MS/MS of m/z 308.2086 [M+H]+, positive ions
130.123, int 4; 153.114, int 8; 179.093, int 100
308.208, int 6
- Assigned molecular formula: C15H25N5O2
- Deduced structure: COCC1(CNC(=O)NCCc2nnc3n2CCC3)CCC1
- Which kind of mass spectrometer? Bruker timsTOF Pro 2
- Collision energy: 20 eV
- CCS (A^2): 180.4
